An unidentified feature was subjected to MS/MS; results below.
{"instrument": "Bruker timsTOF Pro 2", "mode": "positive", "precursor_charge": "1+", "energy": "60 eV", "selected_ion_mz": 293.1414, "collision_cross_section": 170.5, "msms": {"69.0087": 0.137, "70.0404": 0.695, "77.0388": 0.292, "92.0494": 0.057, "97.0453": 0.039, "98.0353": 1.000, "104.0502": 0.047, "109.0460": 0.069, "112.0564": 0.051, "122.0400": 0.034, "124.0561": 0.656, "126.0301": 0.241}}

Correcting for [M+H]+, the parent compound comes out at 293.1414 - 1.0073 = 292.1341 Da.
Formula: C14H17FN4O2, +1.9 ppm, RDBE 8 (one of 22 candidates at 10 ppm).
Product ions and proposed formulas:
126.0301 C4H4N3O2+, loss of C10H14FN
124.0561 C7H7FN+, loss of C7H11N3O2
112.0564 C6H7FN+, loss of C8H11N3O2
109.0460 C7H6F+, loss of C7H12N4O2; fluorobenzyl
98.0353 C3H4N3O+, loss of C11H14FNO
92.0494 C6H6N+, loss of C8H12FN3O2
77.0388 C6H5+, loss of C8H13FN4O2; phenyl
70.0404 C2H4N3+, loss of C12H14FNO2
69.0087 C2HN2O+, loss of C12H17FN2O
Product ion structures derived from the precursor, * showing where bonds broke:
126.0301 *C(=O)Cn1cnn(*)c1=O
112.0564 *Nc1ccccc1F
98.0353 *Cn1cnn(*)c1=O
92.0494 *Nc1ccccc1*
Hence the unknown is CC(C)(C)n1ncn(CC(=O)Nc2ccccc2F)c1=O, corresponding to C14H17FN4O2.
